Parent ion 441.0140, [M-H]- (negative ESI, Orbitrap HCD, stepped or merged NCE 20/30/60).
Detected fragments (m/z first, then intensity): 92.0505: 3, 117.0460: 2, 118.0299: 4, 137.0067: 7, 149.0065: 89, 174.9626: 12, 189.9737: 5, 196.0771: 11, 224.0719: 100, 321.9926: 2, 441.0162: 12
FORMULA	C21H15ClN2O3S2
GROUPS	lactam; sulfonamide; thioether; benzene ring; aryl chloride
SMILES	O=C1C(c2ccccc2)SC(=NS(=O)(=O)c2ccc(Cl)cc2)N1c1ccccc1
